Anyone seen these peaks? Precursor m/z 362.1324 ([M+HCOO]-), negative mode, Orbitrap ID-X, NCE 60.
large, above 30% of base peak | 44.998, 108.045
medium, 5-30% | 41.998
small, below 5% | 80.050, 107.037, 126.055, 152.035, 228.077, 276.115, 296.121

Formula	C14H18F3N3O2
Precursor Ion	C15H19F3N3O4-
Smiles	Cn1cc(C(=O)NC2CCN(CC(F)(F)F)CC2)ccc1=O
